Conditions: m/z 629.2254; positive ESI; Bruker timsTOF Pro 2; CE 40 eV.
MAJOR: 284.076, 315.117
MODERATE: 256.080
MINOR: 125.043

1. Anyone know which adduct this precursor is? [2M+H]+
2. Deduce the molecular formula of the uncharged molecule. C17H18N2O2S
3. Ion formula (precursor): C34H37N4O4S2+
4. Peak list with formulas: 256.080 C15H14NOS+
5. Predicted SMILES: CNC(=O)Cc1ccc(NC(=O)c2cc3c(s2)CCC3)cc1
